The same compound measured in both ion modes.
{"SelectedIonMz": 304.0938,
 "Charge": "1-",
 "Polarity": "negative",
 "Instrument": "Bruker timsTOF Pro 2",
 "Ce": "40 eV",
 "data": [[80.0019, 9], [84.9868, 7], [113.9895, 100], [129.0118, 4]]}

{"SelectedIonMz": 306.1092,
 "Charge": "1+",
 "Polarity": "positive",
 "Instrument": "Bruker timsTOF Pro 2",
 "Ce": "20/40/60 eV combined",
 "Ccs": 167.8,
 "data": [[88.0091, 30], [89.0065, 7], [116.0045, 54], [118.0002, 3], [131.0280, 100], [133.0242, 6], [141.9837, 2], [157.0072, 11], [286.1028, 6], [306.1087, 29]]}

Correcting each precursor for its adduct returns 305.1011 from 304.0938 as [M-H]-, 305.1019 from 306.1092 as [M+H]+.
{"formula": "C12H17F2N3O2S", "fragments": "from the [M+H]+ precursor, 286.1028 C12H17FN3O2S+; 157.0072 C5H5N2O2S+; 88.0091 C2H4N2S+", "smiles": "COc1cnc(NC(=O)NCCC2CCC(F)(F)C2)s1"}
